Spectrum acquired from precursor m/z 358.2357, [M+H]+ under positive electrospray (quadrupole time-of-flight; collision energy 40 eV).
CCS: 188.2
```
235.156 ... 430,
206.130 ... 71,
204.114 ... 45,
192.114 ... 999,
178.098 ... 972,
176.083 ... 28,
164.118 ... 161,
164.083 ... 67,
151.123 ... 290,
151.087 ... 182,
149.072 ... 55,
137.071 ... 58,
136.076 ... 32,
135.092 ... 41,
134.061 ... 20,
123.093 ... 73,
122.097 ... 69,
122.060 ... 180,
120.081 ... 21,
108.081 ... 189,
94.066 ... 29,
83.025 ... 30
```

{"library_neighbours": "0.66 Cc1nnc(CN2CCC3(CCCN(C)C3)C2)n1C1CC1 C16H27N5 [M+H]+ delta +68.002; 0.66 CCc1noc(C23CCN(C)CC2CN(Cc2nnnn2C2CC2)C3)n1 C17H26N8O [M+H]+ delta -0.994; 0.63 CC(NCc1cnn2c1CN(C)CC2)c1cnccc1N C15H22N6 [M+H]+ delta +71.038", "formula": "C18H27N7O", "smiles": "Cc1noc(C23CCN(C)CC2CN(Cc2nnc(C)n2C2CC2)C3)n1"}
